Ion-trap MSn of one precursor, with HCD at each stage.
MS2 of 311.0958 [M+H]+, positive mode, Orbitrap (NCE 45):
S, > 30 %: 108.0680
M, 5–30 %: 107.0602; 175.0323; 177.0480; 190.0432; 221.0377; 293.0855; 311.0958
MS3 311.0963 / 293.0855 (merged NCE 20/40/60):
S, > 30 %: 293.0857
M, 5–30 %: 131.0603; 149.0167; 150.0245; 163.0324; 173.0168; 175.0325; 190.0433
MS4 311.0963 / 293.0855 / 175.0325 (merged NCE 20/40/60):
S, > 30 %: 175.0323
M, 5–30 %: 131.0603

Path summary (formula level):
C16H15N4OS+, minus H2O gives C16H13N4S+, minus C7H6N2 gives C9H7N2S+
FORMULA: C16H14N4OS
SMILES: O=C(NCc1ccncc1)c1csc(Nc2ccccc2)n1
